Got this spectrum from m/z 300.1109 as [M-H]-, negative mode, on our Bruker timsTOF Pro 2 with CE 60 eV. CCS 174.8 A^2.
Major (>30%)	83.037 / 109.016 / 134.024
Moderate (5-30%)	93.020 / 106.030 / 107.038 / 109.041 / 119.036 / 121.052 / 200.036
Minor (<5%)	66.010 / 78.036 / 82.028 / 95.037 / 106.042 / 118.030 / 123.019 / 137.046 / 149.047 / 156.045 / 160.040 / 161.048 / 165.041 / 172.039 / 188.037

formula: C14H15N5O3
smiles: COc1ccc(N2CC(C(=O)Nc3nnc[nH]3)CC2=O)cc1
